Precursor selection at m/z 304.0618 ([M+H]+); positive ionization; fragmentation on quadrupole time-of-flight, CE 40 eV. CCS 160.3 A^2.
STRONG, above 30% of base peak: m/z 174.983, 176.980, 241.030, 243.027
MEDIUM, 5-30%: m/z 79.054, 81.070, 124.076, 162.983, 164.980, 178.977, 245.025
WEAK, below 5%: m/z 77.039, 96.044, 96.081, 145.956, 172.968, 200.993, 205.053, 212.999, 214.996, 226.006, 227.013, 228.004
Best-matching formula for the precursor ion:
C12H16Cl2N3O2+
Going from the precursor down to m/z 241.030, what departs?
CH5NO2
MolecularFormula:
C12H15Cl2N3O2
Rings/DBs:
6
Write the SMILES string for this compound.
Clc1cc(Cl)cnc1N1CCCC(O)(CC(N)=O)C1
